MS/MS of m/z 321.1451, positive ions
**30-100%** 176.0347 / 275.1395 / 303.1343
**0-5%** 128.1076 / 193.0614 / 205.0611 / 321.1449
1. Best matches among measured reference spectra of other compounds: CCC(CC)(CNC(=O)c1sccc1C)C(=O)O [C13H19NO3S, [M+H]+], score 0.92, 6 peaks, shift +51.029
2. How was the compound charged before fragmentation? [M+H]+
3. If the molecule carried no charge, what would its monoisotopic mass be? 320.1372
4. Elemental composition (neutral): C16H20N2O5
5. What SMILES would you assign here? CCC(CC)(CNC(=O)c1ccc2c(c1)OCC(=O)N2)C(=O)O
6. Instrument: Bruker timsTOF Pro 2
7. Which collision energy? 20 eV
8. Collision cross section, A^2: 178.2
